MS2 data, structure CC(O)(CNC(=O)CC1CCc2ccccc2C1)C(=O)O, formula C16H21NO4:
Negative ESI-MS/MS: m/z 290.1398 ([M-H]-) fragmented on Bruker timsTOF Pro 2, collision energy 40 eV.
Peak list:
dominant [over 30%]: m/z 114.0556 [C5H8NO2-],118.0505 [C4H8NO3-],244.1349 [C15H18NO2-],72.0462 [C3H6NO-]
intermediate [5 to 30%]: m/z 100.0412 [C4H6NO2-],96.0459 [C5H6NO-],171.0815 [C12H11O-],188.1072 [C12H14NO-],290.1399 [C16H20NO4-]
minor [up to 5%]: m/z 98.0248 [C4H4NO2-],87.0084 [C3H3O3-]
